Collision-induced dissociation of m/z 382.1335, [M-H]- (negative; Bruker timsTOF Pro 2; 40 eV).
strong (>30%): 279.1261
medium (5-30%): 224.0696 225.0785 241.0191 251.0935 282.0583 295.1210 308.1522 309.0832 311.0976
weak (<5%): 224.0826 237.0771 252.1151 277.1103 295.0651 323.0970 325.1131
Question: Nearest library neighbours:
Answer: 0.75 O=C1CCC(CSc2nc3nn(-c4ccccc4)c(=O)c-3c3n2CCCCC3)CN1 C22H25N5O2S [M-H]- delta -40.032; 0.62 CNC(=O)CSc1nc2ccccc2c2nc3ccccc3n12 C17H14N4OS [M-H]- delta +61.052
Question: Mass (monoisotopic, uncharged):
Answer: 383.1416
Question: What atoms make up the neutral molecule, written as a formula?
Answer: C19H21N5O2S
Question: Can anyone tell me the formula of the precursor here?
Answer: C19H20N5O2S-
Question: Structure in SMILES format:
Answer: CNC(=O)CSc1nc2nn(-c3ccccc3)c(=O)c-2c2n1CCCCC2
